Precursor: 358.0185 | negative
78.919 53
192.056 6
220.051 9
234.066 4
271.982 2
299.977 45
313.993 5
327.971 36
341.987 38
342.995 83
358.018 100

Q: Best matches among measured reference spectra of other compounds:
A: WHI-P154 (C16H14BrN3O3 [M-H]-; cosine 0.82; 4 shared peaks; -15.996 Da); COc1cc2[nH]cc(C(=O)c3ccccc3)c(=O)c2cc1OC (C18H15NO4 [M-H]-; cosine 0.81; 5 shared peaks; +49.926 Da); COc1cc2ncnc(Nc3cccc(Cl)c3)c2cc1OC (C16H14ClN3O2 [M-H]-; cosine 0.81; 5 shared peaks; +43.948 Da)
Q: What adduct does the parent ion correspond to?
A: [M-H]-
Q: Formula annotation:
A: C16H14BrN3O2
Q: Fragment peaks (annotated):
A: 342.995 C15H10BrN3O2-; 341.987 C15H9BrN3O2-; 327.971 C14H7BrN3O2-; 299.977 C13H7BrN3O-; 78.919 Br-
Q: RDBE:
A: 11
Q: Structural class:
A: Organoheterocyclic compounds > Diazanaphthalenes > Benzodiazines
Q: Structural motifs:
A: methoxy, aniline nitrogen, benzene ring, pyrimidine, aryl bromide
Q: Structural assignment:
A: COc1cc2ncnc(Nc3cccc(Br)c3)c2cc1OC
Q: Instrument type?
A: Orbitrap ID-X, MSn scans merged into one pseudo-MS2
Q: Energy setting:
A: stepped or merged NCE 20/30/40/60
